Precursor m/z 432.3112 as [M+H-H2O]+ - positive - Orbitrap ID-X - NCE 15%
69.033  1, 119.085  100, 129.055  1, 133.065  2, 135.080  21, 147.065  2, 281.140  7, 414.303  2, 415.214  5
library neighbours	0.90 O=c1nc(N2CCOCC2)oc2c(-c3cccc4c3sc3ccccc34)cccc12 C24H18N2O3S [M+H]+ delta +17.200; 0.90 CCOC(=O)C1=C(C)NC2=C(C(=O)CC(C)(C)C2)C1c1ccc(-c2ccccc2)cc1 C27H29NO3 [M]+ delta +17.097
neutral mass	449.3141
formula	C26H43NO5
fragments	135.080 C9H11O+, 119.085 C9H11+
